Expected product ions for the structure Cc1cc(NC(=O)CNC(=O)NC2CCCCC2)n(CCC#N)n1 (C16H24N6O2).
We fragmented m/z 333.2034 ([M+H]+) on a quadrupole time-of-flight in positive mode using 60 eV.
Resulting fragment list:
Ion m/z = 81.045 97.063 98.071 110.071 123.066 124.051 134.071 151.097
Rel. Int. = 14 5 100 31 5 23 14 19
Ion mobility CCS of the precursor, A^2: 186.7
